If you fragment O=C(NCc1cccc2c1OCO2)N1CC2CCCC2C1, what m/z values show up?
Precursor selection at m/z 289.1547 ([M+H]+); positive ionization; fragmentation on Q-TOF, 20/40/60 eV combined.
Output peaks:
77.039	19
79.055	8
93.070	4
95.086	27
105.034	9
110.097	2
112.113	14
135.045	99
138.092	68
167.119	6
289.156	100
